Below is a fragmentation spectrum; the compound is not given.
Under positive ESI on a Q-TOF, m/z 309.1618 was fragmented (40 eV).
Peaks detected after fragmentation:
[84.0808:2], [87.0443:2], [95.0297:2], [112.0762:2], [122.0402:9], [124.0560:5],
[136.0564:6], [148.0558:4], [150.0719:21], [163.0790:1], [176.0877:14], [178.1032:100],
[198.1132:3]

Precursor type [M+H]+; M(neutral) = 309.1618 - 1.0073 = 308.1545 Da.
28 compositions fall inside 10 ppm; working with C16H21FN2O3 (+2.9 ppm; RDBE 7).
What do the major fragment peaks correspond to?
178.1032 C11H13FN+, loss of C5H9NO3
176.0877 C11H11FN+, loss of C5H11NO3
150.0719 C9H9FN+, loss of C7H13NO3
148.0558 C9H7FN+, loss of C7H15NO3
136.0564 C8H7FN+, loss of C8H15NO3
124.0560 C7H7FN+, loss of C9H15NO3
122.0402 C7H5FN+, loss of C9H17NO3
Fragmentation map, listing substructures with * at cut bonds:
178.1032 *C1CCCN(c2cccc(F)c2)C1
176.0877 *C1CCCN(c2cccc(F)c2)C1
Best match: N-[1-(3-fluorophenyl)piperidin-3-yl]-1,4-dioxane-2-carboxamide (C16H21FN2O3), SMILES O=C(NC1CCCN(c2cccc(F)c2)C1)C1COCCO1
